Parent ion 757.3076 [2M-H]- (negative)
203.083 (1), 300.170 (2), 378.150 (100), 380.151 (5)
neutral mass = 379.1566
formula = C18H25N3O4S
smiles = CS(=O)(=O)NC1CCCCC1NC(=O)c1ccc(C(=O)NC2CC2)cc1
instrument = Bruker timsTOF Pro 2
collision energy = 40 eV
ccs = 265.0
